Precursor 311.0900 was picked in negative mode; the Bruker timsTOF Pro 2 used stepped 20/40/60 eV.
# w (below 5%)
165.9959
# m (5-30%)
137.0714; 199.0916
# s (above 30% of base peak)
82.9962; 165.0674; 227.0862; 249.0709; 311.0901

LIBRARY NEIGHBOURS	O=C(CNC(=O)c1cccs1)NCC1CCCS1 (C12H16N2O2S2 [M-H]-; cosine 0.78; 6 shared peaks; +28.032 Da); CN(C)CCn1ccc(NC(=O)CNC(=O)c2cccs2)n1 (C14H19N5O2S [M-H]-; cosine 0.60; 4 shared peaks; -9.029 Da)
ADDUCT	[M-H]-
FORMULA	C14H20N2O2S2
RDBE	6
SMILES	CCSC1CCCC1NC(=O)CNC(=O)c1cccs1
